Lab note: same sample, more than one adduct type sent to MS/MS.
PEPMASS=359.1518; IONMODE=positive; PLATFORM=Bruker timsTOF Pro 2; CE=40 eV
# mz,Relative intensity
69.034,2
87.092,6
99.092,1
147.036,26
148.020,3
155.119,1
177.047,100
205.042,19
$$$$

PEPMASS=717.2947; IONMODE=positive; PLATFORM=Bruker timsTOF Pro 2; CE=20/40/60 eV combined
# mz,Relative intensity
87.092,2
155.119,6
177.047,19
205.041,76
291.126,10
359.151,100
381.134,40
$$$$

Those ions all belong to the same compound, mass 358.1445 from 359.1518 as [M+H]+; 358.1437 from 717.2947 as [2M+H]+.
FORMULA: C18H19FN4O3
FRAGMENTS: from the [M+H]+ precursor, 205.042 C10H6FN2O2+; 177.047 C9H6FN2O+; 148.020 C8H3FNO+; 147.036 C8H4FN2+; 87.092 C4H11N2+
SMILES: C1CC1C(=O)N1CCN(C(=O)Cn2cnc3cccc(F)c3c2=O)CC1
